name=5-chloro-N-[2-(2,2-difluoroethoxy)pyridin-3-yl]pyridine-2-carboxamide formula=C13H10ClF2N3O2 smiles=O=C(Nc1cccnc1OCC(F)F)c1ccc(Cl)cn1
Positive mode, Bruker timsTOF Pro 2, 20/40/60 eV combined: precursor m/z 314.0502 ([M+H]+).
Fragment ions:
[76.019,4]
[91.030,2]
[111.996,67]
[114.011,7]
[119.025,4]
[136.028,7]
[137.035,20] [C6H5N2O2+]
[139.991,24]
[181.042,2]
[201.048,9]
[232.028,5]
[249.031,27] [C11H8ClN3O2+]
[296.041,6] [C13H9ClF2N3O+]
[314.051,100] [C13H11ClF2N3O2+]
